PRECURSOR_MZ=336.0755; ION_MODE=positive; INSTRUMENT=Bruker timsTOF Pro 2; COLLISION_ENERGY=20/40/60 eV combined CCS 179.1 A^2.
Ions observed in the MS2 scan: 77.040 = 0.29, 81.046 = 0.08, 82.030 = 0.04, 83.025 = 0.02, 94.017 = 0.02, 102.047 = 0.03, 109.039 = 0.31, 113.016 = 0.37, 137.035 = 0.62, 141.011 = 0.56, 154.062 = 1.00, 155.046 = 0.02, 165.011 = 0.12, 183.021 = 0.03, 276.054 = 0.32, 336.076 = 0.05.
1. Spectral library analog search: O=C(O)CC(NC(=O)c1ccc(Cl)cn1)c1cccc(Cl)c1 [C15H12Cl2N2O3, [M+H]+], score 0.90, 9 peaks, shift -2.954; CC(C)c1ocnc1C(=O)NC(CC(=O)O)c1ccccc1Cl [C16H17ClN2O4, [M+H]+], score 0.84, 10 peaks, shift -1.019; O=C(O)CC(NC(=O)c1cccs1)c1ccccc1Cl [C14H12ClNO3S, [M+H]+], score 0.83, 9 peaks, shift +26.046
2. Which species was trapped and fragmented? [M+H]+
3. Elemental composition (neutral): C15H14ClN3O4
4. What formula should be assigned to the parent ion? C15H15ClN3O4+
5. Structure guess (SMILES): N(C(=O)c1ccc(OC)nn1)C(CC(=O)O)c1cccc(Cl)c1
